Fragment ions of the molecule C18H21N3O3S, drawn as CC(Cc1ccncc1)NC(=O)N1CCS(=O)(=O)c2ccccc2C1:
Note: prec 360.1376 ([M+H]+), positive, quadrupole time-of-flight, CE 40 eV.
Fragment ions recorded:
m/z,rel. int.
224.039,28
198.059,7
163.088,3
155.017,10
137.006,3
120.081,100
94.066,11
91.055,2
